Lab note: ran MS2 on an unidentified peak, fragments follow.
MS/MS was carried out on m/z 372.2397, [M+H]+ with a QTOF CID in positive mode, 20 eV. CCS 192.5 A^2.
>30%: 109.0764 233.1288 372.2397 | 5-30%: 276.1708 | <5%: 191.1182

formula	C20H29N5O2
groups	amide; methoxy; pyrazole
smiles	COCCn1nccc1C12CCC(C1)C2C(=O)N(C)Cc1cnn(C)c1C
